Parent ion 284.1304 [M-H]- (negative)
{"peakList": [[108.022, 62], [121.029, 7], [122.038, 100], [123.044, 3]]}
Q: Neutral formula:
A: C17H19NO3
Q: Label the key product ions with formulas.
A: 122.038 C7H6O2-; 121.029 C7H5O2-; 108.022 C6H4O2-
Q: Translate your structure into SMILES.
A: O=C(COc1ccc(O)cc1)NCCCc1ccccc1
Q: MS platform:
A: Bruker timsTOF Pro 2
Q: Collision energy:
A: 60 eV
Q: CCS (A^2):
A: 168.9
